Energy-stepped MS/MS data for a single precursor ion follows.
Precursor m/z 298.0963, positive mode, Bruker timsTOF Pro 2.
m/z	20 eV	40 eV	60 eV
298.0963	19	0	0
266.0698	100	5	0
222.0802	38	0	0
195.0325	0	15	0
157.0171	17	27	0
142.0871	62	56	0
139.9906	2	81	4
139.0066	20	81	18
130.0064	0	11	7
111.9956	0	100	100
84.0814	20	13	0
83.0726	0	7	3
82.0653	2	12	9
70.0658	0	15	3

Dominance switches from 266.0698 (C12H13ClN3O2+) to 111.9956 (C5H3ClN+) across the collision energy range.
Which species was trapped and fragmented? [M+H]+. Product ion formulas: 266.0698 C12H13ClN3O2+; 222.0802 C11H13ClN3+; 195.0325 C9H8ClN2O+; 157.0171 C6H6ClN2O+; 142.0871 C7H12NO2+; 139.9906 C6H3ClNO+; 139.0066 C6H4ClN2+; 111.9956 C5H3ClN+. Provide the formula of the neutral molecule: C13H16ClN3O3. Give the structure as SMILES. COC(=O)N1CCC(NC(=O)c2cc(Cl)ccn2)CC1.
